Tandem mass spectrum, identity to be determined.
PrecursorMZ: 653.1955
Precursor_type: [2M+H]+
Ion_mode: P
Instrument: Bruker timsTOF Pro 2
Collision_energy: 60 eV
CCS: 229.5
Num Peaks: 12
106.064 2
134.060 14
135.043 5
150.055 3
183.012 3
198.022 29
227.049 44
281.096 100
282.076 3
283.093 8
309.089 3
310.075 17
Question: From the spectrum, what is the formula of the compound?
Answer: C14H18N2O5S
Question: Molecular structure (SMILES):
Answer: Cc1ccc(S(=O)(=O)N2CCCC(C(=O)O)C2)cc1C(N)=O
